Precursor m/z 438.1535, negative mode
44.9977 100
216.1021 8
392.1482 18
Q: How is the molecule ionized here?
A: [M+HCOO]-
Q: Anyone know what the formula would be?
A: C21H22F3NO3
Q: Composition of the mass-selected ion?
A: C22H23F3NO5-
Q: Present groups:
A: amide; alcohol; benzene ring; trifluoromethyl
Q: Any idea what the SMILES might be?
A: C(F)(F)(F)Oc1ccc(CC(=O)NC2CCC(O)(c3ccccc3)CC2)cc1
Q: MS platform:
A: Orbitrap ID-X
Q: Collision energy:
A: NCE 20%
